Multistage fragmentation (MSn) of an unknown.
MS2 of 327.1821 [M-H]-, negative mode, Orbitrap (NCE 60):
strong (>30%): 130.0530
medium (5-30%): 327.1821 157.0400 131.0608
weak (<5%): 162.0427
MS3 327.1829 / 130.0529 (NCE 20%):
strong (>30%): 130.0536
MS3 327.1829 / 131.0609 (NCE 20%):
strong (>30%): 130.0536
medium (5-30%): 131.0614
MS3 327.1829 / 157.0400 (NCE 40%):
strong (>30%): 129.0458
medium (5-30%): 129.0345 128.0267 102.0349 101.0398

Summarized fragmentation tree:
C18H23N4O2-, minus C10H17N2O2 gives C8H6N2-
C18H23N4O2-, minus C10H16N2O2 gives C8H7N2-
C18H23N4O2-, minus C9H18N2O gives C9H5N2O-
1. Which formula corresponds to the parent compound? C18H24N4O2
2. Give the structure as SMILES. CCN1CCC2OCCN(C(=O)Cc3ccc4cn[nH]c4c3)C2C1
